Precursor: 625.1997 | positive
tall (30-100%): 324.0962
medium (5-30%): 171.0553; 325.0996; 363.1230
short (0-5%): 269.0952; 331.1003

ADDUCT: [2M+Na]+
NEUTRAL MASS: 301.1063
FORMULA: C15H15N3O4
FRAGMENTS: 324.0962 C15H15N3NaO4+; 171.0553 C10H7N2O+
GROUPS: carboxylic acid; amide; benzene ring; morpholine; pyrazole
SMILES: O=C(O)C1CN(C(=O)c2ccccc2-n2cccn2)CCO1
NAME: 4-[2-(1H-pyrazol-1-yl)benzoyl]morpholine-2-carboxylic acid
INSTRUMENT: Bruker timsTOF Pro 2
COLLISION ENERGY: stepped 20/40/60 eV
CCS: 229.9
